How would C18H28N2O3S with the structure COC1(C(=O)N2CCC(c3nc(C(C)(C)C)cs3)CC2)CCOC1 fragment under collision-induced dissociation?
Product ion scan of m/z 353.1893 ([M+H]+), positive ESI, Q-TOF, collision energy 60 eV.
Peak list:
x 71.050 relInt 84, x 101.061 relInt 122, x 137.030 relInt 106, x 142.069 relInt 255, x 152.053 relInt 109, x 154.069 relInt 85, x 155.077 relInt 91, x 165.061 relInt 208, x 166.069 relInt 581, x 168.085 relInt 187, x 178.070 relInt 260, x 180.085 relInt 469, x 181.092 relInt 322, x 182.100 relInt 116, x 192.085 relInt 1000, x 193.092 relInt 691, x 208.116 relInt 853, x 225.142 relInt 113, x 235.091 relInt 140, x 251.123 relInt 149
CCS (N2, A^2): 177.2
